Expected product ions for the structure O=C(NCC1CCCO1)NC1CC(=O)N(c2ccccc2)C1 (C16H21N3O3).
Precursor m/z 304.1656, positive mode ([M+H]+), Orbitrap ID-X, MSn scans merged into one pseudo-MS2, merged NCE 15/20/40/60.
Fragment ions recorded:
major: 85.065 102.091 160.076 304.166
moderate: 43.018 56.049 57.070 67.054 77.038 84.081 91.054 95.049 104.049 117.057 118.065 132.081 145.097 177.102
minor: 51.023 115.054
